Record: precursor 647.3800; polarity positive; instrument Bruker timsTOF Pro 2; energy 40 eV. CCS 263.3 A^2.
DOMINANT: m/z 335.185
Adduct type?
[2M+Na]+
Empirical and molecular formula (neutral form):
C18H24N4O
Which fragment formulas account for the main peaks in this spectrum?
335.185 C18H24N4NaO+
